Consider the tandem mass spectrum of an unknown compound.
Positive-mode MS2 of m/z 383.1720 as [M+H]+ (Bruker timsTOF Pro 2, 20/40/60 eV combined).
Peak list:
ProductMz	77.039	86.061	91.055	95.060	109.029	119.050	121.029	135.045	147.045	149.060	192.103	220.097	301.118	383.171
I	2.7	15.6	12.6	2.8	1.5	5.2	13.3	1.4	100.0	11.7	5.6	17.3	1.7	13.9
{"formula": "C20H22N4O4", "smiles": "CCN(CC1COc2ccccc2O1)C(=O)c1cc(Cn2cc(C)cn2)on1"}
